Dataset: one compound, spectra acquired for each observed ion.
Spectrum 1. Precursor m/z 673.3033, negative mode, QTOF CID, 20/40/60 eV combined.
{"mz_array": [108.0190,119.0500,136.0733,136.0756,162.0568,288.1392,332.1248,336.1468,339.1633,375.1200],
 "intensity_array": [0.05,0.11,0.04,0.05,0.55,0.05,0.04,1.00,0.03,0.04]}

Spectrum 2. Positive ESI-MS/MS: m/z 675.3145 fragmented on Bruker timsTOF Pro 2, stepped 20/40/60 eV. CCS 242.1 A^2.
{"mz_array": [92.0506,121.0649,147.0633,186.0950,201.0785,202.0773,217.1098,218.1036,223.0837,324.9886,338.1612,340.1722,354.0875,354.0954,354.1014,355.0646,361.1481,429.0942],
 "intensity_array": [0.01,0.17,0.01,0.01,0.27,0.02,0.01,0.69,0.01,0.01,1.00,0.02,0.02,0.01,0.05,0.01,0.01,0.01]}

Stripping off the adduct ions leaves 337.1553 from 673.3033 as [2M-H]-, 337.1536 from 675.3145 as [2M+H]+.
Question: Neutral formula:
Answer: C18H19N5O2
Question: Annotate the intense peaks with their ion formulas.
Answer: from the [2M-H]- precursor, 336.1468 C18H18N5O2-, 162.0568 C9H8NO2-, 136.0756 C8H10NO-, 119.0500 C8H7O-, 108.0190 C4H2N3O-
Question: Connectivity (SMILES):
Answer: CC(NC(=O)Nc1cnn(Cc2ccccn2)c1)c1cccc(O)c1
